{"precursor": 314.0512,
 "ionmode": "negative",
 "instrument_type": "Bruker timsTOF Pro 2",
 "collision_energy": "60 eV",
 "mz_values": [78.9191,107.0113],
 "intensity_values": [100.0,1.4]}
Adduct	[M-H]-
Formula	C12H18BrN3O2
Fragments	78.9191 Br-
Diagnostic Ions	78.9191 = bromide
Smiles	Cn1ncc(NCC2(O)CCCCC2)c(Br)c1=O
